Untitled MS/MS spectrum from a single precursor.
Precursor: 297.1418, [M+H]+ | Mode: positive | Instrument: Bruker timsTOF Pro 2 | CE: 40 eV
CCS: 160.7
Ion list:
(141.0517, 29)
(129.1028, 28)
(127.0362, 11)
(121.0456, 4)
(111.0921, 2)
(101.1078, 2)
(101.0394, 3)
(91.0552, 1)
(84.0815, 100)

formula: C15H18F2N2O2
smiles: O=C(CCc1ccc(F)c(F)c1)NC1CCCCNC1=O
